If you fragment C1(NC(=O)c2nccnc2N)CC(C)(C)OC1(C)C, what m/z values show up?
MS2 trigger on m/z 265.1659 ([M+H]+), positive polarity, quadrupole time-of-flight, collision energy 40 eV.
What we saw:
mz:
81.071 86.097 94.040 96.056 109.102 121.051 122.036 126.128 139.062 151.062 165.079 191.094
Abundance:
52 32 999 136 134 35 383 66 76 274 41 79
assignment:
[C6H9+] [C5H12N+] [C4H4N3+] [C4H6N3+] [C8H13+] [C5H5N4+] [C5H4N3O+] [C8H16N+] [C5H7N4O+] [C6H7N4O+] [C7H9N4O+] [C9H11N4O+]
CCS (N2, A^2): 171.3
